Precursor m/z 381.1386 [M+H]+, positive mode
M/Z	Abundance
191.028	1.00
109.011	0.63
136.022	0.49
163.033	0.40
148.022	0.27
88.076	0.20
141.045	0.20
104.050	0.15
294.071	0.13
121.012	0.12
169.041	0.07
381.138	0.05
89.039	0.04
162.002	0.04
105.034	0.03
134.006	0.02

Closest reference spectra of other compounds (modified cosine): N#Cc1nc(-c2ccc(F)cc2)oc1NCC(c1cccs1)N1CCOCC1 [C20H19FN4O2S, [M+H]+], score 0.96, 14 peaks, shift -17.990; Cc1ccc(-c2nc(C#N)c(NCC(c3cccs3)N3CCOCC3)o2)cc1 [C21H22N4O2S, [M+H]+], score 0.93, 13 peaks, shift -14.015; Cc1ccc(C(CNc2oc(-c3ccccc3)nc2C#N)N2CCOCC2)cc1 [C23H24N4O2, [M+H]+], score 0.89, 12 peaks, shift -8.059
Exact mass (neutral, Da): 380.1307
Formula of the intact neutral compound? C20H20N4O2S
Translate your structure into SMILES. N#Cc1nc(-c2ccccc2)oc1NCC(c1cccs1)N1CCOCC1
Which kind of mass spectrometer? Bruker timsTOF Pro 2
CE: 20/40/60 eV combined
CCS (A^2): 192.3
